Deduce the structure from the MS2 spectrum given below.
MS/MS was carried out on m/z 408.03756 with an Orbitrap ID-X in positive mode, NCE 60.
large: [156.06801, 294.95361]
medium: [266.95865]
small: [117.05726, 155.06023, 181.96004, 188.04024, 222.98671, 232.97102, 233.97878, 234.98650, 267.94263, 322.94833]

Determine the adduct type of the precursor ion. [M+H]+
The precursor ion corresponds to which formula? C17H19BrN3O2S+
What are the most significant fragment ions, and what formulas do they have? 322.94833 C12H8BrN2O2S+, 294.95361 C11H8BrN2OS+, 266.95865 C10H8BrN2S+
Which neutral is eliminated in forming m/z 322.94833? C5H11N
Which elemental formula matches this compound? C17H18BrN3O2S
Top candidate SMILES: O=C(CSc1nccn(-c2ccc(Br)cc2)c1=O)NC1CCCC1
